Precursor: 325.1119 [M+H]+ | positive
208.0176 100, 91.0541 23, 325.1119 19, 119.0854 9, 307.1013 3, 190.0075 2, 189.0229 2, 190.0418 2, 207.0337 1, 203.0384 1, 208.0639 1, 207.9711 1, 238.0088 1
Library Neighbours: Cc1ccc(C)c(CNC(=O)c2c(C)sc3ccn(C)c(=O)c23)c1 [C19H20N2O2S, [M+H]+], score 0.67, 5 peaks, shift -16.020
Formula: C17H16N4OS
Precursor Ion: C17H17N4OS+
Smiles: c1nccnc1-c1nc(C(=O)NCCCc2ccccc2)cs1
Instrument: Orbitrap ID-X
Collision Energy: NCE 30
